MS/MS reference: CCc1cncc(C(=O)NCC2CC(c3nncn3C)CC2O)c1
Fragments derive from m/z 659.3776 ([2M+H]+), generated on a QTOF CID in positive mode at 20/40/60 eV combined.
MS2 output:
134.061 / 4, 162.103 / 11, 312.183 / 21, 330.194 / 100
Collision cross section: 246.9
